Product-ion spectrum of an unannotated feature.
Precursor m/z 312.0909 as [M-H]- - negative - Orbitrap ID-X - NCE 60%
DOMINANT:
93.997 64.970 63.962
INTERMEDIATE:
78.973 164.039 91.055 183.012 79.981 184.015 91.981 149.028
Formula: C14H19NO5S
Smiles: O=C(O)c1ccc(CCNS(=O)(=O)CC2CCCO2)cc1
